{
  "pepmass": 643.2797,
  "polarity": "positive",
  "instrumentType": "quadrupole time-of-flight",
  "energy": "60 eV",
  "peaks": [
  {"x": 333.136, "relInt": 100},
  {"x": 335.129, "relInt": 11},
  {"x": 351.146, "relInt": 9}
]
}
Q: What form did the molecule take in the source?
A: [2M+Na]+
Q: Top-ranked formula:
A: C16H23ClN2O2
